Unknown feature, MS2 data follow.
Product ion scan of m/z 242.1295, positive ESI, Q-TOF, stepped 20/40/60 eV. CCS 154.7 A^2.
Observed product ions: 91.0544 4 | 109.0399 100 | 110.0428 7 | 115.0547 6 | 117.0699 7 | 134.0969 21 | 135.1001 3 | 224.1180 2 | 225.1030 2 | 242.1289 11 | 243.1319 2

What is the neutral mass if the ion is [M+H]+? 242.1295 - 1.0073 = 241.1222 Da.
Entry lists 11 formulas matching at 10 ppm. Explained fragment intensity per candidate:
C6H17ClFN7 +1.8 ppm, 87%
C11H16FN3O2 -1.8 ppm, 89%
C14H15N3O +3.0 ppm, 92%
Candidate C14H15N3O preferred (+3.0 ppm, RDBE 9); candidates such as C11H16FN3O2 achieve the same coverage only with more heteroatom kinds.
Top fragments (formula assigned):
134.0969 C9H12N+, loss of C5H4N2O
117.0699 C9H9+, loss of C5H7N3O
115.0547 C9H7+, loss of C5H9N3O
109.0399 C5H5N2O+, loss of C9H11N
91.0544 C7H7+, loss of C7H9N3O; benzyl/tropylium
Bond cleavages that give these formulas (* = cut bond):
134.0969 *NC1CC1c1ccccc1
117.0699 *C1CC1c1ccccc1
115.0547 *C1CC1c1ccccc1
109.0399 *C(=O)c1cc(C)n[nH]1
The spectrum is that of 3-methyl-N-(2-phenylcyclopropyl)-1H-pyrazole-5-carboxamide, C14H15N3O, SMILES c1(C(=O)NC2CC2c2ccccc2)cc(C)n[nH]1.
Isomers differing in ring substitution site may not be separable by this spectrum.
